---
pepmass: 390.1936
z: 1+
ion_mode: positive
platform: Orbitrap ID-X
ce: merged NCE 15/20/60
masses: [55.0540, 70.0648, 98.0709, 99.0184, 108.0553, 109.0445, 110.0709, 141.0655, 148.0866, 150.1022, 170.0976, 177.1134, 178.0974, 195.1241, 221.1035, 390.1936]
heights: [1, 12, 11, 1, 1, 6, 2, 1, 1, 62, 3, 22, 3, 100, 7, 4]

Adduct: [M+H]+
Formula: C19H24FN5O3
Rdbe: 10
Smiles: Cn1ccc(N2CCCC(NC(=O)NC(CO)Cc3ccc(F)cc3)C2=O)n1
